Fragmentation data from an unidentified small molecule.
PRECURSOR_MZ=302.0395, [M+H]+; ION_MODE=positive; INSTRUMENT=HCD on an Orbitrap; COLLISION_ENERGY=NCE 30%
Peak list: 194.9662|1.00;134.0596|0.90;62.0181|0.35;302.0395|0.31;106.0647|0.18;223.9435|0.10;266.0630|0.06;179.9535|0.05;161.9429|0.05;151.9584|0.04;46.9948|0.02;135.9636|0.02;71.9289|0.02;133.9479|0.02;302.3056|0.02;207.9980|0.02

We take [M+H]+, so the intact neutral weighs 302.0395 - 1.0073 = 301.0322 Da.
Of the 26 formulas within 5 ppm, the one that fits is C16H12ClNOS (-2.0 ppm, RDBE 11).
Can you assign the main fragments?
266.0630 C16H12NOS+, loss of hydrogen chloride (ClH)
194.9662 C9H4ClOS+, loss of C7H9N
134.0596 C8H8NO+, loss of C8H5ClS
106.0647 C7H8N+, loss of C9H5ClOS
Identity: 3-chloro-N-methyl-N-phenyl-1-benzothiophene-2-carboxamide, C16H12ClNOS, structure CN(C(=O)c1sc2ccccc2c1Cl)c1ccccc1.
